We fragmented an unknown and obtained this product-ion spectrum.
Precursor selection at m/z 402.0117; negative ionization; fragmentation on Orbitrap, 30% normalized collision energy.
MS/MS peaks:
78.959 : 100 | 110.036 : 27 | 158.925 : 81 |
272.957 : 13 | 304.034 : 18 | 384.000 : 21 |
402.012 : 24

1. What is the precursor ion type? [M-H]-
2. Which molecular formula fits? C9H15N3O11P2
3. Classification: Pyrimidine ribonucleotides
4. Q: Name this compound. Cytidine 5'-diphosphate
5. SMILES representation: Nc1ccn(C2OC(COP(=O)(O)OP(=O)(O)O)C(O)C2O)c(=O)n1
6. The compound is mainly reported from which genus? Homo
